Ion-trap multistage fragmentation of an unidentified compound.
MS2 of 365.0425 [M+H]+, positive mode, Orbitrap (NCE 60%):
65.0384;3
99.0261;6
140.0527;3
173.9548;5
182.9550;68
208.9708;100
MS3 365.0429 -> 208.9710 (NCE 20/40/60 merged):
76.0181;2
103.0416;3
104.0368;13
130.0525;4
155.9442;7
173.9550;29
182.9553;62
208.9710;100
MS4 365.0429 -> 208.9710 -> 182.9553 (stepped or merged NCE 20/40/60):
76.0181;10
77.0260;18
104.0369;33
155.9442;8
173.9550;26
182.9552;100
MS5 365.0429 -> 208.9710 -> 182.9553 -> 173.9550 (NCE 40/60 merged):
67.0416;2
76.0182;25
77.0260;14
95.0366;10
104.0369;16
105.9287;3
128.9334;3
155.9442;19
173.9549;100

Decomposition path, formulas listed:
C15H18BrN4S+ -(C7H12N2S)-> C8H6BrN2+ -(C2H2)-> C6H4BrN2+
{"formula": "C15H17BrN4S", "smiles": "Cc1nc(C)c(CCNCc2cn3ccc(Br)cc3n2)s1"}
